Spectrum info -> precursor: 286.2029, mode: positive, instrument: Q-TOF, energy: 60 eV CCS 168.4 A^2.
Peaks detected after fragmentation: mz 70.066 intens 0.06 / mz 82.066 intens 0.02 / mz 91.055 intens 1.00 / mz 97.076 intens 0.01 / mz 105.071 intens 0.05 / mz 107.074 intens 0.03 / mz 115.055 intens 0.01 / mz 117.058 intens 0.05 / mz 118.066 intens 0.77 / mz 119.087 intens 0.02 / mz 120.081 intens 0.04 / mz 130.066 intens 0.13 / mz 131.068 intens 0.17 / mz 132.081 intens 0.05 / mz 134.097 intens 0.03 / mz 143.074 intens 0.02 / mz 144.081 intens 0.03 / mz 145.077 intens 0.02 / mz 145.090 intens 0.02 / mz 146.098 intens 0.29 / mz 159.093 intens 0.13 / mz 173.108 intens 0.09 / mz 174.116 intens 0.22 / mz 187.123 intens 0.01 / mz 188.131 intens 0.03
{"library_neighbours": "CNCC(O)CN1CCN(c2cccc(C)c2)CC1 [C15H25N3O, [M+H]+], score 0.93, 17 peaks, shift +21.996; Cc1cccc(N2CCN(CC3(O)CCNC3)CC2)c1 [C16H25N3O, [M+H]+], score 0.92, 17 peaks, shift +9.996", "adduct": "[M+H]+", "candidate_formulas": "C16H23N5 (+1.0 ppm), C13H24FN5O (-3.0 ppm), C15H28ClN3 (-5.4 ppm), C15H27NO4 (+5.7 ppm), C10H25F2N5O2 (-7.0 ppm)", "formula": "C16H23N5", "fragments": "146.098 C10H12N+, 118.066 C8H8N+, 91.055 C7H7+", "smiles": "Cc1cccc(N2CCN(Cc3nnc(C)n3C)CC2)c1"}
